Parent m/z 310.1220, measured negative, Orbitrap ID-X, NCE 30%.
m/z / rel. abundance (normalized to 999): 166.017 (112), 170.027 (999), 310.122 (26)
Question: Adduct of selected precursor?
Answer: [M-H]-
Question: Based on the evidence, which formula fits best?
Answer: C14H21N3O3S
Question: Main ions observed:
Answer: 170.027 C7H8NO2S-
Question: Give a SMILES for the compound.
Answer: Cc1ccc(S(=O)(=O)NC(=O)NN2CCCCCC2)cc1
Question: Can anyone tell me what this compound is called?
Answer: tolazamide
